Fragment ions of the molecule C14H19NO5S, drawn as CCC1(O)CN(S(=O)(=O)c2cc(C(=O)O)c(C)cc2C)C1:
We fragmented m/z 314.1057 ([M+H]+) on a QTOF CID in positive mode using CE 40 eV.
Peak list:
77.039(236),79.055(131),82.065(22),91.054(190),93.070(232),103.054(298),105.070(151),121.065(338),131.050(969),149.060(999),177.066(41)
CCS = 170.7
